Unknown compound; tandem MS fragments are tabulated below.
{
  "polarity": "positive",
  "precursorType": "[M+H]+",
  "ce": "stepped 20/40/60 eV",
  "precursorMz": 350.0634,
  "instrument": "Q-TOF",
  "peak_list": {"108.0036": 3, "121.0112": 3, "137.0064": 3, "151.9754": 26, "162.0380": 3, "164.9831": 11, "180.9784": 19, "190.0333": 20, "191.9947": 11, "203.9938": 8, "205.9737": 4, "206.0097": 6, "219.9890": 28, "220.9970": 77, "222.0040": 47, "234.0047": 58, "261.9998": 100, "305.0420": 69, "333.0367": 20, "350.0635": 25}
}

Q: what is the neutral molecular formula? C15H15N3O3S2. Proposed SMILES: Cc1nc2c(cc(OCC(=O)NC(C)C(N)=O)c3ccsc32)s1.
